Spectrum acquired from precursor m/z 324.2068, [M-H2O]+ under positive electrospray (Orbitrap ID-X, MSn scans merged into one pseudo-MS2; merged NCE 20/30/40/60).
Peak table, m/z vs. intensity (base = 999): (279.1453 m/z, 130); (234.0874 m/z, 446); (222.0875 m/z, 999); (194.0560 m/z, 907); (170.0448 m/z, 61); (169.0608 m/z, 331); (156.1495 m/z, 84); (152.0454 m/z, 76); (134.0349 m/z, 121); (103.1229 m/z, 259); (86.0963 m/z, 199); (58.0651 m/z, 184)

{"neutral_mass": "342.2168", "formula": "C18H26N6O", "groups": "amide; pyrrolidine; imidazole; pyrimidine", "smiles": "C1CCC(C(=O)NCC2CCCCC2)N1c1ncnc2c1ncn2C"}
